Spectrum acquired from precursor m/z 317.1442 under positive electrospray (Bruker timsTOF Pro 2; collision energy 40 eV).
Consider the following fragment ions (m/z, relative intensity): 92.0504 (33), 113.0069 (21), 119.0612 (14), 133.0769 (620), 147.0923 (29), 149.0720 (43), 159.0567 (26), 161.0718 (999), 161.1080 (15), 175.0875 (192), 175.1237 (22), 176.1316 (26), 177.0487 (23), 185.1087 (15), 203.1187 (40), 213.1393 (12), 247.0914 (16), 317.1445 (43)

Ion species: [M+H]+. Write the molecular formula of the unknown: C16H20N4OS. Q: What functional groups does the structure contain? amide; aniline nitrogen; benzene ring. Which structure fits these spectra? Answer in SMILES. CCc1nnsc1C(=O)N1c2ccccc2N(C)CCC1C.
